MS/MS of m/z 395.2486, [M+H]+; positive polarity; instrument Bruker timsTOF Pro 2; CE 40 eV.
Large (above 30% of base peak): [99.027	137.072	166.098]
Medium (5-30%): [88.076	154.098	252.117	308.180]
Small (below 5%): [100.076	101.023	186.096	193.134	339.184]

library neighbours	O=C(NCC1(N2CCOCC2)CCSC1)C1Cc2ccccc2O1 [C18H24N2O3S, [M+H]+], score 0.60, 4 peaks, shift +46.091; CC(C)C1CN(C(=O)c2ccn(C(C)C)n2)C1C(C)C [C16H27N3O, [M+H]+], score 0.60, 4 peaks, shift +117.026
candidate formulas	C20H31F5N2 (+1.5 ppm), C20H34N4O2S (+2.7 ppm), C25H34N2S (-7.5 ppm), C14H31FN8O4 (-9.9 ppm); 43 CHNOPSFCl formulas within 10 ppm
formula	C20H34N4O2S
fragments	252.117 C12H18N3OS+, 166.098 C8H12N3O+, 154.098 C7H12N3O+, 137.072 C7H9N2O+, 99.027 C5H7S+
smiles	CC(C)c1cc(C(=O)NCC2(N3CCOCC3)CCSC2)nn1C(C)(C)C
name	1-tert-butyl-N-{[3-(morpholin-4-yl)thiolan-3-yl]methyl}-5-(propan-2-yl)-1H-pyrazole-3-carboxamide
